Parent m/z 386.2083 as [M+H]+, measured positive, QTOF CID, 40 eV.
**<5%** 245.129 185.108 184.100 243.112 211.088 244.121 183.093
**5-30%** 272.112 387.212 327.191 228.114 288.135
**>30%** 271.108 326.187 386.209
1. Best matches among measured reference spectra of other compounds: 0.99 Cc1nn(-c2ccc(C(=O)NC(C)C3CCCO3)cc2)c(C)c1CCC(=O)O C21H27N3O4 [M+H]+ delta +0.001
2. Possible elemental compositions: C14H27N9O2S (+0.5 ppm), C21H27N3O4 (+2.3 ppm), C18H31ClF3NO2 (+3.8 ppm), C14H24FN9O3 (+6.3 ppm), C16H25F2N7O2 (-7.2 ppm); 62 CHNOPSFCl formulas within 10 ppm
3. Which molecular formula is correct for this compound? C21H27N3O4
4. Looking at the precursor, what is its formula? C21H28N3O4+
5. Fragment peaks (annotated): 326.187 C19H24N3O2+; 271.108 C15H15N2O3+; 228.114 C13H14N3O+
6. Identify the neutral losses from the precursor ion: C2H4O2 (acetic acid) to 326.187
7. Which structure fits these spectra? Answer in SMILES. Cc1nn(-c2ccc(C(=O)NC(C)C3CCOC3)cc2)c(C)c1CCC(=O)O
8. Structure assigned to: 3-[3,5-dimethyl-1-(4-{[1-(oxolan-3-yl)ethyl]carbamoyl}phenyl)-1H-pyrazol-4-yl]propanoic acid
